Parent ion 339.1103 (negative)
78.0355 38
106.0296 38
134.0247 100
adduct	[M-H]-
candidate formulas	C9H18ClFN8O3 (+0.4 ppm), C17H16N4O4 (+1.2 ppm), C13H24O8S (-4.7 ppm), C10H21FN6O2S2 (+7.2 ppm), C15H15F3N4O2 (+8.4 ppm); 72 CHNOPSFCl formulas within 10 ppm
formula	C17H16N4O4
fragments	134.0247 C7H4NO2-, 106.0296 C6H4NO-, 78.0355 C5H4N-
smiles	c1cc2c(cc1C(=O)Nc1ccc(OCC(=O)OC)cc1)nnn2C
instrument	Bruker timsTOF Pro 2
collision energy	60 eV
ccs	191.7
